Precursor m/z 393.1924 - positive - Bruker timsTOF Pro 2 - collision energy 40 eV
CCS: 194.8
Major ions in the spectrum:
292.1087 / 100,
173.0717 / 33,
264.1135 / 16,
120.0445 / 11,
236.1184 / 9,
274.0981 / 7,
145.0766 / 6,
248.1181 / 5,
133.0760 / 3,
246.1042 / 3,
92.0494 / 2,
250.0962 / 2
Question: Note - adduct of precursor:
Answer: [M+H]+
Question: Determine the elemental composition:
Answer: C22H24N4O3
Question: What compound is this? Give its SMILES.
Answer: Cc1cccn2c(=O)cc(CNc3ccccc3C(=O)NCC3CCCO3)nc12
